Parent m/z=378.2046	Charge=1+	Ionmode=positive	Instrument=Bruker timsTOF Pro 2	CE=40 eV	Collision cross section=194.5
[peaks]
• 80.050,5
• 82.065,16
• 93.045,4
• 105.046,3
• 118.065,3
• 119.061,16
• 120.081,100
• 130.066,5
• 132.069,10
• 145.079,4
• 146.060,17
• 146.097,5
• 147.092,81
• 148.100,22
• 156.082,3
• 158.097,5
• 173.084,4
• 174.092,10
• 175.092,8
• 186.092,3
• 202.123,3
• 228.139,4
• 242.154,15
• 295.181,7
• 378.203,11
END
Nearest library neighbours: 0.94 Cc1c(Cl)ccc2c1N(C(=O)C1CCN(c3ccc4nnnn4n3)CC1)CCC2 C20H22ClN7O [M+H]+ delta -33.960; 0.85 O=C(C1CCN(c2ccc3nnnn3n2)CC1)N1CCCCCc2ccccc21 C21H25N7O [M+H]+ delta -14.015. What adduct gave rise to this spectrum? [M+H]+. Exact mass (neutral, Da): 377.1964. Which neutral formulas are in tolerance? C17H24FN7O2 (-0.6 ppm), C19H28ClN5O (-2.4 ppm), C20H23N7O (+2.4 ppm), C22H29F2NS (-4.1 ppm), C13H30ClF2N5O3 (-8.5 ppm); 52 CHNOPSFCl formulas within 10 ppm. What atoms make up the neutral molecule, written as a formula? C20H23N7O. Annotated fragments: 148.100 C9H12N2+, 147.092 C9H11N2+, 146.060 C9H8NO+, 120.081 C8H10N+, 119.061 C7H7N2+. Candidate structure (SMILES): Cc1cccc2c1N(C(=O)C1CCN(c3ccc4nnnn4n3)CC1)CCC2. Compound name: 8-methyl-1-(1-{[1,2,3,4]tetrazolo[1,5-b]pyridazin-6-yl}piperidine-4-carbonyl)-1,2,3,4-tetrahydroquinoline.
